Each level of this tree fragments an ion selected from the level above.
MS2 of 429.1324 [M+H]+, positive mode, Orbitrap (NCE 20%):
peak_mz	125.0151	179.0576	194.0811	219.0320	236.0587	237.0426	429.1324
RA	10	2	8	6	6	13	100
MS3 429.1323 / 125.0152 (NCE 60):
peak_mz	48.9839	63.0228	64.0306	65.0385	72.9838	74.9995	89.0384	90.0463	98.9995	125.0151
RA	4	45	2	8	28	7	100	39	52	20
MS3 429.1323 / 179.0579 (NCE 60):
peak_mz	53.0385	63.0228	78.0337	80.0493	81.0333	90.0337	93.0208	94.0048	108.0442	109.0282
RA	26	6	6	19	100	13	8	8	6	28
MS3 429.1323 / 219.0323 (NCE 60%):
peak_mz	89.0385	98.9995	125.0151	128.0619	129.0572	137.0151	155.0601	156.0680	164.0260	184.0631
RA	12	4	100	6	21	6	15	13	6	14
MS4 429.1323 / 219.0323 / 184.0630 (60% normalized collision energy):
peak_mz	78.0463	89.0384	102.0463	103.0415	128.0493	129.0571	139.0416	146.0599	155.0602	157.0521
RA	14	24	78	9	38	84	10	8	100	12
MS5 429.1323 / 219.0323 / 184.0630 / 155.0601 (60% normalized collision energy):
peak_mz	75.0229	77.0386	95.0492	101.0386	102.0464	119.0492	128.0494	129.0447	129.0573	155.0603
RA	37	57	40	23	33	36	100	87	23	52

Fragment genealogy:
C21H22ClN4O4+, minus C14H16N4O4 gives C7H6Cl+
C21H22ClN4O4+, minus C10H14N2O3 gives C11H8ClN2O+, minus Cl gives C11H8N2O+, minus CHO gives C10H7N2+
Formula	C21H21ClN4O4
Smiles	C(=O)(NN=Cc1ccc(OC)c(OC)c1OC)c1ccn(Cc2ccc(Cl)cc2)n1
